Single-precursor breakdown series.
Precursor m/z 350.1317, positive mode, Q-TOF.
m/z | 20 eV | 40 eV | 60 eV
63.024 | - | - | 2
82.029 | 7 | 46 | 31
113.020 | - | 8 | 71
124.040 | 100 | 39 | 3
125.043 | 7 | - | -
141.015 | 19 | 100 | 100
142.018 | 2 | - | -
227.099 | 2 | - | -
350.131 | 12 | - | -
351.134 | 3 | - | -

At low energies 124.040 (C6H6NO2+) dominates the spectrum; 141.015 (C7H3F2O+) does so at high energies.
Fragmented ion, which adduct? [M+H]+. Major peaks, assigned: 141.015 C7H3F2O+, 124.040 C6H6NO2+, 113.020 C6H3F2+, 82.029 C4H4NO+. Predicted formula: C17H17F2N3O3. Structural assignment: Cc1noc(C)c1C(=O)N1CCN(C(=O)c2ccc(F)cc2F)CC1.
